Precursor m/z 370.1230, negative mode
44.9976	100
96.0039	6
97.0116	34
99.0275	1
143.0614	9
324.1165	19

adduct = [M+HCOO]-
neutral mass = 325.1249
formula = C18H19N3OS
fragments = 324.1165 C18H18N3OS-; 143.0614 C9H7N2-; 97.0116 C5H5S-
smiles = N(CCCn1ccnc1-c1ccccc1)C(=O)Cc1cccs1
instrument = Orbitrap ID-X, MSn scans merged into one pseudo-MS2
collision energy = NCE 15/20/40/60 merged
